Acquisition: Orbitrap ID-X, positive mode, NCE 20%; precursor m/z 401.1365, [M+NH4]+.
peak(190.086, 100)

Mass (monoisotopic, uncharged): 383.1037. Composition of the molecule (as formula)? C20H18ClN3O3. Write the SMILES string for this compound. CC(NC(=O)c1cc2cc(Cl)ccc2[nH]1)c1cccc(N2CCOC2=O)c1.
